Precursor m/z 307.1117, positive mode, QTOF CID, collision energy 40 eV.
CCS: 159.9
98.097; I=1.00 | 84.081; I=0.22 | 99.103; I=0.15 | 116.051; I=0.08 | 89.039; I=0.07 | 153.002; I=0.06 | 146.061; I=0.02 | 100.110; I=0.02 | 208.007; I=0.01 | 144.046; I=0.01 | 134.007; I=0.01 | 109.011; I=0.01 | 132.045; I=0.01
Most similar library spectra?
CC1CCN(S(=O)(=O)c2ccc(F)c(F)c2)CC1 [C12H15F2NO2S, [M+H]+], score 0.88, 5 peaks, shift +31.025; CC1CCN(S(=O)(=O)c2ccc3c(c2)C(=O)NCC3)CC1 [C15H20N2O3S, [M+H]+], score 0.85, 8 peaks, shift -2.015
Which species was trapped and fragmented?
[M+H]+
Possible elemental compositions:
C15H18N2O3S (+2.0 ppm), C12H16F2N2O5 (+5.5 ppm), C8H21ClFN4O3P (+6.7 ppm), C8H15FN8O2S (+7.0 ppm), C16H19O4P (+7.6 ppm); 52 CHNOPSFCl formulas within 10 ppm
Chemical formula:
C15H18N2O3S
How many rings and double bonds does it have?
8
Compound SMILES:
CC1CCN(S(=O)(=O)c2ccccc2-c2ccno2)CC1
